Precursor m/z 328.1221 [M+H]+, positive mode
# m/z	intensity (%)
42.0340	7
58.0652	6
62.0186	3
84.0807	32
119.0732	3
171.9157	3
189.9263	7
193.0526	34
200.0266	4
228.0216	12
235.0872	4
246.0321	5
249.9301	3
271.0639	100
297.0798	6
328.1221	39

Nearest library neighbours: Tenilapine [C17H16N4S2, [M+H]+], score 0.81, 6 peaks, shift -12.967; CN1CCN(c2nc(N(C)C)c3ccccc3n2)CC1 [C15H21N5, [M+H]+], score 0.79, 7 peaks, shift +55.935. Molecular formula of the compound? C18H18ClN3O. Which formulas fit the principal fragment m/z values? 297.0798 C17H14ClN2O+, 271.0639 C15H12ClN2O+, 228.0216 C13H7ClNO+, 200.0266 C12H7ClN+, 193.0526 C10H10ClN2+, 84.0807 C5H10N+, 58.0652 C3H8N+, 42.0340 C2H4N+. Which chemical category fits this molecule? Dibenzoxazepines. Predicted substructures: tertiary amine, benzene ring, piperazine, aryl chloride. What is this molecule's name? loxapine. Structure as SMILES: CN1CCN(C2=Nc3ccccc3Oc3ccc(Cl)cc32)CC1. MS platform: Orbitrap ID-X. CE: NCE 20/30/60 merged.
